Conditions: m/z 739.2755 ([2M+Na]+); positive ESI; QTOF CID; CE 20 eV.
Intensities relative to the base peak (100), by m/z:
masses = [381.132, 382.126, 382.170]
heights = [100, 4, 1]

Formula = C21H18N4O2
Precursor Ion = C42H36N8NaO4+
